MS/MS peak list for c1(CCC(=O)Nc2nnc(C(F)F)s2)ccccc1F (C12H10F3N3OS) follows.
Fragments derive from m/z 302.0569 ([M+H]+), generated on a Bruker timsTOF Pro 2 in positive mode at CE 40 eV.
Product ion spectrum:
+++ >30%: 123.061, 152.010. ++ 5-30%: 103.055, 109.045, 132.003. + <5%: 102.048, 109.054.
CCS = 158.6
